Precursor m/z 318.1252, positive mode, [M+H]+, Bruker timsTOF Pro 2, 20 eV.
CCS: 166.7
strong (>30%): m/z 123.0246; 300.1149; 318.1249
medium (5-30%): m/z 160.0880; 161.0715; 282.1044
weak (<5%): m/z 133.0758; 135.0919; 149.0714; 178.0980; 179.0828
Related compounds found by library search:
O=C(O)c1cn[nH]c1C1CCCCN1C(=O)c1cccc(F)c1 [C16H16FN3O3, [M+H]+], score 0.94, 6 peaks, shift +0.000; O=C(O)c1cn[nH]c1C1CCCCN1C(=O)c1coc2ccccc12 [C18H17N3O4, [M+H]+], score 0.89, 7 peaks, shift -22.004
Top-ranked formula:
C16H16FN3O3
Q: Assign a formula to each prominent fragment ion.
300.1149 C16H15FN3O2+; 161.0715 C9H9N2O+; 123.0246 C7H4FO+
Enter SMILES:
O=C(O)c1cn[nH]c1C1CCCCN1C(=O)c1ccccc1F
